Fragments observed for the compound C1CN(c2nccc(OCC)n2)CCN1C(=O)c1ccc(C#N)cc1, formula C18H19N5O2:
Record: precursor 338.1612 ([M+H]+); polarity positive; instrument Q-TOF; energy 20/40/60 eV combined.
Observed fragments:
(338.162, 999)[C18H20N5O2+] (310.130, 155)[C16H16N5O2+] (173.072, 45)[C10H9N2O+] (138.067, 35)[C6H8N3O+] (130.042, 93)[C7H4N3+] (130.029, 683)[C8H4NO+] (102.035, 403)[C7H4N+] (75.024, 20)[C6H3+]
CCS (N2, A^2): 186.2
